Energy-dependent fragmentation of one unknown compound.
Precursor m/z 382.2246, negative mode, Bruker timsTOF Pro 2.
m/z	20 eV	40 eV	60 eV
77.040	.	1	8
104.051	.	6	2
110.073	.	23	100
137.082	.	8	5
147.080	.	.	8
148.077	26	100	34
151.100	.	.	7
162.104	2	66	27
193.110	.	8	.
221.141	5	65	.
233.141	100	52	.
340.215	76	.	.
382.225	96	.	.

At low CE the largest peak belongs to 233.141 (C12H17N4O-); by high CE, 110.073 (C5H8N3-) is largest.
Question: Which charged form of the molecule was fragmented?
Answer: [M-H]-
Question: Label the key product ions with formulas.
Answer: 340.215 C19H26N5O-; 233.141 C12H17N4O-; 221.141 C11H17N4O-; 162.104 C9H12N3-; 148.077 C9H10NO-; 110.073 C5H8N3-
Question: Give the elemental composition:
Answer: C21H29N5O2
Question: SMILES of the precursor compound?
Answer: CC(=O)N(CCC(=O)NC1CCCn2nc(C(C)C)nc21)Cc1ccccc1
